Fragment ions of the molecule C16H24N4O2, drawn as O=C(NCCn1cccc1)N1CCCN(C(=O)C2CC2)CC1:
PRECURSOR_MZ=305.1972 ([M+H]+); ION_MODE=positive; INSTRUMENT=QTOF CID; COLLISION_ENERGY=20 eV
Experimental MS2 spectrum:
strong (>30%): 169.1344
medium (5-30%): 101.1082 126.0923 127.0876 137.0717 195.1139 238.1554 305.1978
